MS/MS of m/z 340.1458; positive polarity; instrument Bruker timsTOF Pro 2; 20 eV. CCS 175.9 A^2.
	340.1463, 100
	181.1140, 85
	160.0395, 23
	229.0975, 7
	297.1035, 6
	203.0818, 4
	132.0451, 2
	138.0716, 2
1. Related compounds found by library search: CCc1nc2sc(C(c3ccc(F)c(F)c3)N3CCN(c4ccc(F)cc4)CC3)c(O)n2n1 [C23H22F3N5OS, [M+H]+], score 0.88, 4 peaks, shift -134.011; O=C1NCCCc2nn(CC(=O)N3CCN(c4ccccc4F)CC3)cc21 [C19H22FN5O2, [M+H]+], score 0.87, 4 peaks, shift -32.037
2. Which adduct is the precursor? [M+H]+
3. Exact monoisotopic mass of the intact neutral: 339.1383
4. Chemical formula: C19H18FN3O2
5. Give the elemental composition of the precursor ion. C19H19FN3O2+
6. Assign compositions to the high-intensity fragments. 297.1035 C17H14FN2O2+, 229.0975 C13H13N2O2+, 203.0818 C11H11N2O2+, 181.1140 C10H14FN2+, 160.0395 C9H6NO2+
7. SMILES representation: O=C(Cc1noc2ccccc12)N1CCN(c2ccc(F)cc2)CC1
8. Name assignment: 2-(1,2-benzoxazol-3-yl)-1-[4-(4-fluorophenyl)piperazin-1-yl]ethan-1-one
